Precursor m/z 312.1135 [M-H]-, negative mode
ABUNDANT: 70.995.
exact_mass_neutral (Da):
313.1209
Candidate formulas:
C12H19N5O3S (-0.3 ppm), C10H21F2N5S2 (+0.4 ppm), C13H12FN9 (+2.6 ppm), C11H23NO7S (+4.0 ppm); 17 CHNOPSFCl formulas within 5 ppm
Which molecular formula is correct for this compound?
C12H19N5O3S
Inferred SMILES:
COC(=O)N1CCN(CCNC(=O)c2snnc2C)CC1
MS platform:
Orbitrap ID-X
Collision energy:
NCE 20%
